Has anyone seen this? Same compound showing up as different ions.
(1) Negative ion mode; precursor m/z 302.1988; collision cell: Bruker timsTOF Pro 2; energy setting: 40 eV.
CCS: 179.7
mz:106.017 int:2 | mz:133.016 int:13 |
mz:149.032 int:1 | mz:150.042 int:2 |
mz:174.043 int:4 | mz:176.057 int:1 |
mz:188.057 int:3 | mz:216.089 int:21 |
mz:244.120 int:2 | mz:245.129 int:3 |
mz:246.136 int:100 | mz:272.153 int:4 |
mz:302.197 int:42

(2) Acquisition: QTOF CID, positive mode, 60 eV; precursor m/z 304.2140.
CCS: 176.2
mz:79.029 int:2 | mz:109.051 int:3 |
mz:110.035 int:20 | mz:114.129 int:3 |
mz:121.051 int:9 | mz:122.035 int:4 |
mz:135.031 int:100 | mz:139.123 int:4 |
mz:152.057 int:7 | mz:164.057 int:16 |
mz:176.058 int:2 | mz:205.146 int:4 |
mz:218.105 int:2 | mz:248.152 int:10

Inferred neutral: 303.2061 from 302.1988 as [M-H]-, 303.2067 from 304.2140 as [M+H]+
1. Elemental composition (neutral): C16H25N5O
2. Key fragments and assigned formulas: from the [M-H]- precursor, 272.153 C14H18N5O-; 246.136 C12H16N5O-; 216.089 C10H10N5O-; 174.043 C7H4N5O-; 133.016 C5HN4O-
3. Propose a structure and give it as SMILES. CCC1CCCN(c2nc3c(cnn3C(C)(C)C)c(=O)[nH]2)C1
